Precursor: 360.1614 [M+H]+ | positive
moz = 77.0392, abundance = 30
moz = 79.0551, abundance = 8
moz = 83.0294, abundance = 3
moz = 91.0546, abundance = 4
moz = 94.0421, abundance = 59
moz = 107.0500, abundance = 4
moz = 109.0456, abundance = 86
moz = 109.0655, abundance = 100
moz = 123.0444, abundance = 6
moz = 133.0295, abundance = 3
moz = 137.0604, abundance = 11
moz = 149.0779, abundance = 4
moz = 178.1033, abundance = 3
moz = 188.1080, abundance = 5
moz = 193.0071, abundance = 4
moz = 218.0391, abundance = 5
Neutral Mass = 359.1533
Candidate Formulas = C20H22FNO4 (+2.3 ppm), C14H24F3NO6 (-4.0 ppm), C11H21F4N7S (+7.2 ppm), C13H27F2N3O2S2 (+7.9 ppm); 64 CHNOPSFCl formulas within 10 ppm
Formula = C20H22FNO4
Precursor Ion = C20H23FNO4+
Fragments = 178.1033 C11H13FN+, 149.0779 C10H10F+, 123.0444 C7H7O2+, 109.0456 C7H6F+, 91.0546 C7H7+
Diagnostic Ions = 109.0456 = fluorobenzyl, 91.0546 = benzyl/tropylium
Groups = carboxylic acid; alcohol; methoxy; tertiary amine; benzene ring; pyrrolidine; aryl fluoride
Smiles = COc1cccc(C(C(=O)O)N2CCC(O)(Cc3ccc(F)cc3)C2)c1
Instrument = Bruker timsTOF Pro 2
Collision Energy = 60 eV
Ccs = 185.9
